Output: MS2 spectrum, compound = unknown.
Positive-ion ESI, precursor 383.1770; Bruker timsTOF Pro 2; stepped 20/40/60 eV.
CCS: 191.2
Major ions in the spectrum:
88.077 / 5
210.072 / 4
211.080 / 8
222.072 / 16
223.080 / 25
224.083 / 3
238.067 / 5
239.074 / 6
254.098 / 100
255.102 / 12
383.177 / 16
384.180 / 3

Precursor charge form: [M+H]+. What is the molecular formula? C22H23FN2O3. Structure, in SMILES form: COc1ccc(-c2[nH]c3ccc(F)cc3c2CCC(=O)N2CCOCC2)cc1. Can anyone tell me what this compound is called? 3-[5-fluoro-2-(4-methoxyphenyl)-1H-indol-3-yl]-1-(morpholin-4-yl)propan-1-one.
